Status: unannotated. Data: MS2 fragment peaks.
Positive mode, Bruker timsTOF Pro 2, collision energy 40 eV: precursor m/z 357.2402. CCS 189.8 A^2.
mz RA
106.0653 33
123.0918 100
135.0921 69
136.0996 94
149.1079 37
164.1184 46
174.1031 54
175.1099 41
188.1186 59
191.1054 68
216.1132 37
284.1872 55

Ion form [M+H]+; neutral M computed as 357.2402 - 1.0073 = 356.2329.
Considering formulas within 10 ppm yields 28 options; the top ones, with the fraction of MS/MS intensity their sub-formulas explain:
C19H28N6O +1.3 ppm, 100%
C17H33N4O2P -3.3 ppm, 78%
C19H33FN2OS +8.9 ppm, 79%
With C19H28N6O, the peak at m/z 216.1132 becomes C12H14N3O+; with C19H33FN2OS it stays unassigned.
Of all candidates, C19H28N6O explains the product ions best (+1.3 ppm, RDBE 9).
Given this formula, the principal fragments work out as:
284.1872 C16H22N5+, loss of C3H7NO
216.1132 C12H14N3O+, loss of C7H15N3
188.1186 C11H14N3+, loss of C8H15N3O
174.1031 C10H12N3+, loss of C9H17N3O
164.1184 C9H14N3+, loss of C10H15N3O
149.1079 C9H13N2+, loss of C10H16N4O
136.0996 C8H12N2+, loss of C11H17N4O
135.0921 C8H11N2+, loss of C11H18N4O
123.0918 C7H11N2+, loss of C12H18N4O
Proposed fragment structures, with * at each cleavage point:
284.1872 *C(NCc1ccnc(N(C)C)c1)C(*)c1c(C)nn(C)c1C
174.1031 *CC(*)NCc1ccnc(N(C)C)c1
164.1184 *C(*)NCc1ccnc(N(C)C)c1
136.0996 *Cc1ccnc(N(C)C)c1
Hence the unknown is Cc1nn(C)c(C)c1C1C(NCc2ccnc(N(C)C)c2)CC(=O)N1C, corresponding to C19H28N6O.
